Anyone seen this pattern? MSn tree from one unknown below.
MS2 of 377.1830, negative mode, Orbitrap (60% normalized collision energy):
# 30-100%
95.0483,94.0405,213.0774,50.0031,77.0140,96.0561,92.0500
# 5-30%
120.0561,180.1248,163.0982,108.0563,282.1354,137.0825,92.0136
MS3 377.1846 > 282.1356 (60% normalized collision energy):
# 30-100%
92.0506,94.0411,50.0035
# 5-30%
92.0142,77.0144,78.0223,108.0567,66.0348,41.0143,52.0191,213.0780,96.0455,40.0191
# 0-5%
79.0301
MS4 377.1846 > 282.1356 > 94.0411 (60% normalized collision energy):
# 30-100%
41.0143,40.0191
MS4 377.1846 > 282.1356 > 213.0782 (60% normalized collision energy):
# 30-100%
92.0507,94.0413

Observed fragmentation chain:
C19H21N8O- -(C4H5N3)-> C15H16N5O- -(C11H12N2O)-> C4H4N3-
C19H21N8O- -(C4H5N3)-> C15H16N5O- -(C4H7N)-> C11H9N4O-
1. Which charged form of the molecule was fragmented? [M-H]-
2. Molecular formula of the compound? C19H22N8O
3. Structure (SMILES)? Cc1nc(CN2CCN(c3ccc(C(=O)Nc4ccccc4)nn3)CC2)n[nH]1
